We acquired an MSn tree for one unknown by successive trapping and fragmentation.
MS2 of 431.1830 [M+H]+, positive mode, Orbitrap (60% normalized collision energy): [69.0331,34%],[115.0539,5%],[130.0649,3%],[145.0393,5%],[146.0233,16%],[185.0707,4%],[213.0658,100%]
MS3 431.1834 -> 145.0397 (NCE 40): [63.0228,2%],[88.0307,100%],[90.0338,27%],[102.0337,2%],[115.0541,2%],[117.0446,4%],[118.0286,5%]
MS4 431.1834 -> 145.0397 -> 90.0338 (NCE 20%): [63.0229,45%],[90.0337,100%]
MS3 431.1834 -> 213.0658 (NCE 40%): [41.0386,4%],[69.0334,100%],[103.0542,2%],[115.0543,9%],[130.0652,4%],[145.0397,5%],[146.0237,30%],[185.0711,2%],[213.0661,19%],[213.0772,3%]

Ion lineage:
C23H23N6O3+ -(C15H18N4O2)-> C8H5N2O+ -(C2HNO)-> C6H4N+
C23H23N6O3+ -(C11H14N4O)-> C12H9N2O2+
Empirical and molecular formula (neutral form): C23H22N6O3
What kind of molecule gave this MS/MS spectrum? Azoles / Oxadiazoles
Identify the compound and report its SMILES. O=C(c1ccc(-c2noc(C3CC3)n2)cc1)N1CCCN(c2nc3ncccc3o2)CC1
State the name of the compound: 1-[4-(5-CYCLOPROPYL-1,2,4-OXADIAZOL-3-YL)BENZOYL]-4-{[1,3]OXAZOLO[4,5-B]PYRIDIN-2-YL}-1,4-DIAZEPANE
